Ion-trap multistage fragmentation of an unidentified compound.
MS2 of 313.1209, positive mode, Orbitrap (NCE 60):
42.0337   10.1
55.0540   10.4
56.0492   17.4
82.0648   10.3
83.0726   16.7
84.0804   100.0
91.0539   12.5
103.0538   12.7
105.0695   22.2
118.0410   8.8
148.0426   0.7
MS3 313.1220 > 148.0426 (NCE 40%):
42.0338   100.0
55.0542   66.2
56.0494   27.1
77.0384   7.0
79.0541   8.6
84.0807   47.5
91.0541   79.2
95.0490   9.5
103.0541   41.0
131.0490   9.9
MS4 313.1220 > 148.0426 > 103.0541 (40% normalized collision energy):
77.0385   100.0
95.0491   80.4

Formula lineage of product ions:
C14H21N2O4S+ -(C9H11NO2)-> C5H10NO2S+
ADDUCT	[M+H]+
FORMULA	C14H20N2O4S
SMILES	O=C(O)c1cccc(CCNS(=O)(=O)N2CCCCC2)c1
